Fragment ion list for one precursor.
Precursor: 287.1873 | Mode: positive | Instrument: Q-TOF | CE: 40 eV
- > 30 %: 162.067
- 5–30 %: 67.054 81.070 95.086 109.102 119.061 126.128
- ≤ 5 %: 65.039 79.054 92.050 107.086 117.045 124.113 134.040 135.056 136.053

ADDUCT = [M+H]+
FORMULA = C16H22N4O
SMILES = O=C(Nc1ccc(C2CC2)nn1)N1CC2(CCCCC2)C1
NAME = N-(6-cyclopropylpyridazin-3-yl)-2-azaspiro[3.5]nonane-2-carboxamide
